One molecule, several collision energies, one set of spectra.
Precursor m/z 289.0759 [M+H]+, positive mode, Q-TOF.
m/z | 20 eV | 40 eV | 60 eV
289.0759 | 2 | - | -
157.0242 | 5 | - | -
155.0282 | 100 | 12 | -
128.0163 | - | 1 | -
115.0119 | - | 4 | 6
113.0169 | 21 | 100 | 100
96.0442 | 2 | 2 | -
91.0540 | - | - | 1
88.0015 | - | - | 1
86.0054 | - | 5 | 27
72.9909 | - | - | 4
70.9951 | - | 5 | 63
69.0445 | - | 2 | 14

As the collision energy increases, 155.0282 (C6H7N2OS+) gives way to 113.0169 (C4H5N2S+) as the dominant ion.
fragments: 155.0282 C6H7N2OS+; 113.0169 C4H5N2S+; 86.0054 C3H4NS+
formula: C13H12N4O2S
smiles: c1(C)ccn(Cc2csc(NC(C)=O)n2)c(=O)c1C#N
